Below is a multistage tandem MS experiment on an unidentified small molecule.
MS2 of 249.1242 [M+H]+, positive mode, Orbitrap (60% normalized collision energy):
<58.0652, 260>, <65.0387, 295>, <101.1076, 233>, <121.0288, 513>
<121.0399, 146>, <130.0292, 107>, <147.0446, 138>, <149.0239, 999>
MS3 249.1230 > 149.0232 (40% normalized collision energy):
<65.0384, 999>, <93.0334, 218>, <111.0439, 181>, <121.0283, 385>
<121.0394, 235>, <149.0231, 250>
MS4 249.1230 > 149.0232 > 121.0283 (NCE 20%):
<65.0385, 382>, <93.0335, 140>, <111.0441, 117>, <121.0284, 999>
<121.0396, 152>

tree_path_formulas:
C13H17N2O3+ -(C5H12N2)-> C8H5O3+ -(CO)-> C7H5O2+
{"formula": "C13H16N2O3", "smiles": "CN1CCN(C(=O)c2ccccc2C(=O)O)CC1"}
